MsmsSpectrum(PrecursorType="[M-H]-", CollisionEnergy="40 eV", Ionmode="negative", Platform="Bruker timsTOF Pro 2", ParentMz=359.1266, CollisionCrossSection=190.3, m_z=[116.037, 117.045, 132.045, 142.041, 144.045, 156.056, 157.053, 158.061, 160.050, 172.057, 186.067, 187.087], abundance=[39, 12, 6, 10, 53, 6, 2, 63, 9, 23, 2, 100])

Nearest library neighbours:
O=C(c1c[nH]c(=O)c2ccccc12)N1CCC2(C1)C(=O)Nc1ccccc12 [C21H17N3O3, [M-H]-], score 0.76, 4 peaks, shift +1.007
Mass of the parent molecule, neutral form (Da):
360.1335
Candidate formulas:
C14H27F2O4PS (+0.8 ppm), C19H16N6O2 (+1.1 ppm), C15H21FN2O7 (+1.7 ppm), C20H21FO5 (-9.5 ppm); 93 CHNOPSFCl formulas within 10 ppm
Elemental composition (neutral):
C19H16N6O2
Determine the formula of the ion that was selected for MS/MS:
C19H15N6O2-
Structure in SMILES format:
O=C(c1ccc(-n2cnnn2)cc1)N1CCC2(C1)C(=O)Nc1ccccc12
